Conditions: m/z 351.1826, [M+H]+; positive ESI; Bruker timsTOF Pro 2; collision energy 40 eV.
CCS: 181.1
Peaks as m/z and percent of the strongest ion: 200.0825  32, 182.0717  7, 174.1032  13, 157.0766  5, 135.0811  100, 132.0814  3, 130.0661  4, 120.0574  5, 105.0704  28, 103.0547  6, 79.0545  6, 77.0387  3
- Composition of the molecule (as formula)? C20H22N4O2
- Candidate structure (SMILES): COc1cccc(CCNC(=O)Nc2nn(C)cc2-c2ccccc2)c1
